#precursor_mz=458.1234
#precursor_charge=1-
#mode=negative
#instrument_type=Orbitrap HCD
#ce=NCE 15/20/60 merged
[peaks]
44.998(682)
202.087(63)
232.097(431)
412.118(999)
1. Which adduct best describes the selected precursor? [M+HCOO]-
2. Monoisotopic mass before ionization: 413.1255
3. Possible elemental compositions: C20H20ClN5O3 (-0.7 ppm), C13H27F3NO6PS (+0.8 ppm), C18H16FN7O4 (+1.0 ppm), C14H24FN3O8S (-3.9 ppm), C14H28F4NO2PS2 (+4.1 ppm); 87 CHNOPSFCl formulas within 5 ppm
4. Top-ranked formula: C20H20ClN5O3
5. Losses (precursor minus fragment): CH2O2 (formic acid from the adduct) to 412.118
6. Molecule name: N-[(2H-1,3-BENZODIOXOL-5-YL)METHYL]-1-{8-CHLORO-[1,2,4]TRIAZOLO[4,3-A]PYRIDIN-3-YL}PIPERIDINE-3-CARBOXAMIDE
7. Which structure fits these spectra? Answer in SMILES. O=C(NCc1ccc2c(c1)OCO2)C1CCCN(c2nnc3c(Cl)cccn23)C1
